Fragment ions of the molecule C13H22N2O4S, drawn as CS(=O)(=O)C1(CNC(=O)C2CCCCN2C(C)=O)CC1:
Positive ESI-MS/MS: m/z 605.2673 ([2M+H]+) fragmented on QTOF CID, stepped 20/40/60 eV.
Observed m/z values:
84.0814 (10), 126.0918 (42), 154.0872 (100)
Ion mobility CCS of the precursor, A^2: 241.3
